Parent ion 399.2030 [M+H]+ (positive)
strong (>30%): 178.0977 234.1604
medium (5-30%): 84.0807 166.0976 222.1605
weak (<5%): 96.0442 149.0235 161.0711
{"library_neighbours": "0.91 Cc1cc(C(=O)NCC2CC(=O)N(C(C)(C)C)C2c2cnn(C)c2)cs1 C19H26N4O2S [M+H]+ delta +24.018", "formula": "C21H26N4O4", "smiles": "Cn1cc(C2C(CNC(=O)c3cccc(C(=O)O)c3)CC(=O)N2C(C)(C)C)cn1", "instrument": "Orbitrap ID-X", "collision_energy": "NCE 20"}
